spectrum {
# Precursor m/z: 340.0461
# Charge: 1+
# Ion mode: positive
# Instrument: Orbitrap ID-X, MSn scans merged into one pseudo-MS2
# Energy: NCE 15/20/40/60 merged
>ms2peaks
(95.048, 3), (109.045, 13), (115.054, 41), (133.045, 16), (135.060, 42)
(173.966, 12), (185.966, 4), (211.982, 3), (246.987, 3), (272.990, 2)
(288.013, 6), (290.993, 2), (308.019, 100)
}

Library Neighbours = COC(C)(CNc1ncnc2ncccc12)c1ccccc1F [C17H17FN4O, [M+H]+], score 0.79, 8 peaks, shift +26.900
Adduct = [M+H]+
Neutral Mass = 339.0383
Formula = C14H15BrFN3O
Fragments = 308.019 C13H12BrFN3+, 135.060 C9H8F+, 115.054 C9H7+
Smiles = c1nc(NCC(C)(OC)c2ccccc2F)ncc1Br
